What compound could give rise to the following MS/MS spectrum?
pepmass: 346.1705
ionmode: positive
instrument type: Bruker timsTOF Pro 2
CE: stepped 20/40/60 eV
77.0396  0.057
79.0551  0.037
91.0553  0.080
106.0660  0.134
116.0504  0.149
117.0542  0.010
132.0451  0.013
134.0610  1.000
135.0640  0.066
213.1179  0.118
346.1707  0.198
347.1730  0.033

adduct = [M+H]+
neutral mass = 345.1623
precursor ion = C17H24N5OS+
formula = C17H23N5OS
groups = amide, aniline nitrogen, benzene ring
smiles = c1ccc(NC)c(C(=O)N2CCCN(c3nc(CC)ns3)CC2)c1
